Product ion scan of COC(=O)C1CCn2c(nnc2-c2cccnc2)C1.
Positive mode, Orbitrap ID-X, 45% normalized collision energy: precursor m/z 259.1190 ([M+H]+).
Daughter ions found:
259.119 35 [C13H15N4O2+]
227.093 3 [C12H11N4O+]
199.098 100 [C11H11N4+]
197.082 5 [C11H9N4+]
177.077 3
105.045 8 [C6H5N2+]
96.044 8
95.060 13
68.049 8
67.054 5 [C5H7+]
59.049 6 [C3H7O+]
